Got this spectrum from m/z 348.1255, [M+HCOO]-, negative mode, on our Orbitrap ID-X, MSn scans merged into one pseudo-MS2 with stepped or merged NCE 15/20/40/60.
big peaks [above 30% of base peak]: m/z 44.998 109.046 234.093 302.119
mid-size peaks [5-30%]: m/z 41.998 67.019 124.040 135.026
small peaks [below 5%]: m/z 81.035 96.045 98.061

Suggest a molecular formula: C17H18FNO3. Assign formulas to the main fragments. 302.119 C17H17FNO3-, 234.093 C13H13FNO2-, 109.046 C7H6F-. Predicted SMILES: O=C(Cc1ccc(F)cc1)NCC(O)(c1ccco1)C1CC1.
